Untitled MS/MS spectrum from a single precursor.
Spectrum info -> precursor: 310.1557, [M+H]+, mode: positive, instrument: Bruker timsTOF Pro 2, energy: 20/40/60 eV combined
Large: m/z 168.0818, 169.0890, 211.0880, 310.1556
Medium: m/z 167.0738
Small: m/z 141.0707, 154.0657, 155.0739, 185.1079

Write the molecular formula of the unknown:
C18H19N3O2
What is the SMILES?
c1(CNC(=O)C2CCCNC2=O)ccc(-c2cccnc2)cc1
